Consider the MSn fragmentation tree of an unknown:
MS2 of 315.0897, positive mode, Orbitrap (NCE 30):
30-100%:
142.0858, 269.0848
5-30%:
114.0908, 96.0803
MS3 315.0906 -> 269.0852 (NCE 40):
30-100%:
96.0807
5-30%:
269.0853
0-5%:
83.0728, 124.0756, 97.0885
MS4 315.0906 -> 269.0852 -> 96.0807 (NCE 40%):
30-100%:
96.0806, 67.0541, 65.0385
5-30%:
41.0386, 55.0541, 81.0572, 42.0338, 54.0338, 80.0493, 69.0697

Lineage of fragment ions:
C14H17ClFN2O3+ -(CH2O2)-> C13H15ClFN2O+ -(C7H5ClFNO)-> C6H10N+
{"adduct": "[M+H]+", "formula": "C14H16ClFN2O3", "smiles": "CC1(C(=O)O)CCCN1CC(=O)Nc1ccc(F)cc1Cl"}
